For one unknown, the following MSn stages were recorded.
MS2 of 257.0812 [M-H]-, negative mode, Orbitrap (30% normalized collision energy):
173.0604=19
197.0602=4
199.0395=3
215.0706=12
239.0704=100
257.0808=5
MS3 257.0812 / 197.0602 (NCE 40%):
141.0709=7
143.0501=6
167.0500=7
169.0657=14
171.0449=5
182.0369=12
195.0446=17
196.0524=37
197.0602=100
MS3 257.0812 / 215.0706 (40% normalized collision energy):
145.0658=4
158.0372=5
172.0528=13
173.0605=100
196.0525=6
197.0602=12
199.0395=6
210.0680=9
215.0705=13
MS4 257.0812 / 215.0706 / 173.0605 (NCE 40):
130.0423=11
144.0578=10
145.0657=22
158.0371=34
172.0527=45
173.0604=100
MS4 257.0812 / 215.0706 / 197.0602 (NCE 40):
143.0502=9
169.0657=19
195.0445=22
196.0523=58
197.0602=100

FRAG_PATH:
C15H13O4-, minus C2H4O2 gives C13H9O2-
C15H13O4-, minus C2H2O gives C13H11O3-, minus C2H2O gives C11H9O2-
C15H13O4-, minus C2H2O gives C13H11O3-, minus H2O gives C13H9O2-
formula	C15H14O4
np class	Polyketides > Naphthalenes
name	Beijinchrome D
smiles	CC(=O)c1c(O)cc2cccc3c2c1CC(C)(O)O3
reported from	Nocardia beijingensis
